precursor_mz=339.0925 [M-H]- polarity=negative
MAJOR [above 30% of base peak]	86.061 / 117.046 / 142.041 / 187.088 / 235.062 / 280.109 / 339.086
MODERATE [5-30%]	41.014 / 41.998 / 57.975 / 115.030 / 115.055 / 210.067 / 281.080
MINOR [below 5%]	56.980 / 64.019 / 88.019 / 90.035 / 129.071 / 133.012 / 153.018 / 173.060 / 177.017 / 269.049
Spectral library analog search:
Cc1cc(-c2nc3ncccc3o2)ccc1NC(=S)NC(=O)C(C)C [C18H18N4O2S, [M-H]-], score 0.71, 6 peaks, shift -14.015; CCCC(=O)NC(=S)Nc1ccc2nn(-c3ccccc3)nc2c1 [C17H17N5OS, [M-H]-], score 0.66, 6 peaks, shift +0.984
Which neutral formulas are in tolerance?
C11H15F3N4O5 (+0.9 ppm), C17H16N4O2S (+1.1 ppm), C9H20F3N2O6P (-3.9 ppm), C22H13FN2O (-4.2 ppm); 44 CHNOPSFCl formulas within 5 ppm
Identify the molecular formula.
C17H16N4O2S
Exercise: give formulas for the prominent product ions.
269.049 C13H9N4OS-, 210.067 C12H8N3O-, 86.061 C4H8NO-, 57.975 CNS-, 41.998 CNO-
Proposed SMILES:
CCCC(=O)NC(=S)Nc1cccc(-c2nc3ncccc3o2)c1
Which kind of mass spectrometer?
Orbitrap ID-X, MSn scans merged into one pseudo-MS2
CE:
merged NCE 20/30/40/60
